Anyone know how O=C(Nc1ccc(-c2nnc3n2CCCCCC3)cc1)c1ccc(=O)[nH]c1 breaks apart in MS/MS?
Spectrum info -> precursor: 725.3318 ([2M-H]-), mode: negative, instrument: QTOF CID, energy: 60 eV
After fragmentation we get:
94.0296 13
241.1467 4
319.1552 4
362.1633 100
CCS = 274.2
